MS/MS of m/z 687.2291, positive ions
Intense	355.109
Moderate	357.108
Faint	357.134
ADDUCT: [2M+Na]+
FORMULA: C17H20N2O3S
PRECURSOR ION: C34H40N4NaO6S2+
RDBE: 9
INSTRUMENT: Bruker timsTOF Pro 2
COLLISION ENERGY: 40 eV
CCS: 260.6
